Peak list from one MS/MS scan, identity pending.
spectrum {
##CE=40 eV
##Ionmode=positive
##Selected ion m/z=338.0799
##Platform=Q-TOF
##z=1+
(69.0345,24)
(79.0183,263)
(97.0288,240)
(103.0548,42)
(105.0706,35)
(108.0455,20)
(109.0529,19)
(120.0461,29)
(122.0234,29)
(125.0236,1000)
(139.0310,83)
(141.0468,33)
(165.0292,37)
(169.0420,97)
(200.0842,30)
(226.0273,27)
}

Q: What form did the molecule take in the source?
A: [M+H]+
Q: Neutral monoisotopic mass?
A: 337.0717
Q: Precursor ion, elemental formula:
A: C16H17ClNO5+
Q: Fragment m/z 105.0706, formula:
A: C8H9+
Q: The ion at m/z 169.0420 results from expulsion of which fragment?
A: C7H7NO4
Q: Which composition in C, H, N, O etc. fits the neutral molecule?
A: C16H16ClNO5
Q: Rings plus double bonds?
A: 9
Q: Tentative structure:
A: Cc1cc(OCC(=O)NCc2ccc(C(=O)O)o2)cc(C)c1Cl
